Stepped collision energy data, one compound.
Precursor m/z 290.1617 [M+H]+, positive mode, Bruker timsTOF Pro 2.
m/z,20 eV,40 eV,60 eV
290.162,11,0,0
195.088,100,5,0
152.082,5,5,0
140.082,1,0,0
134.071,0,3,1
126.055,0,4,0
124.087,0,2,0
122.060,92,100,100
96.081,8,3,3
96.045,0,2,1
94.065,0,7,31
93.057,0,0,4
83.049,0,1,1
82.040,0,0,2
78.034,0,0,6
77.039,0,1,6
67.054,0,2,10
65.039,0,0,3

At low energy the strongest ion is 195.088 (C8H11N4O2+), but at high energy 122.060 (C7H8NO+) outgrows it.
fragments	195.088 C8H11N4O2+; 122.060 C7H8NO+; 94.065 C6H8N+; 67.054 C5H7+
formula	C14H19N5O2
smiles	Cc1ccc(C(=O)NCC2CCOC2c2ncn[nH]2)n1C
